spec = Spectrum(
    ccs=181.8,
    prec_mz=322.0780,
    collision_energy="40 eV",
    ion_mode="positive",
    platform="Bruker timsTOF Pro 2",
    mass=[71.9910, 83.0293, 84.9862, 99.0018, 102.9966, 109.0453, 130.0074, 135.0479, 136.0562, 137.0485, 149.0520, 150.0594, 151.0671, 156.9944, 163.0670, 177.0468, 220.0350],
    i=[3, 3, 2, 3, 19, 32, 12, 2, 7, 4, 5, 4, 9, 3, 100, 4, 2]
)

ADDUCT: [M+H]+
FORMULA: C13H12FN5O2S
SMILES: Cc1ccc(-c2noc(Cn3cnnc3S(C)=O)n2)cc1F
